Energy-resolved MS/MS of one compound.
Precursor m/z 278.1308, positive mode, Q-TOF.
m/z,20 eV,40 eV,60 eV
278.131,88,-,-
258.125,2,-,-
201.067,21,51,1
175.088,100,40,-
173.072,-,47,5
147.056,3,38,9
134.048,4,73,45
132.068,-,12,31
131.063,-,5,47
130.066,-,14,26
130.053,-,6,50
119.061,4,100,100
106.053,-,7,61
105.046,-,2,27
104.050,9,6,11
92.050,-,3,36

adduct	[M+H]+
fragments	201.067 C11H9N2O2+; 132.068 C8H8N2+; 130.053 C8H6N2+; 106.053 C6H6N2+; 104.050 C4H7FNO+
formula	C14H16FN3O2
smiles	O=C(NCCCF)c1ccc2[nH]c(=O)n(C3CC3)c2c1
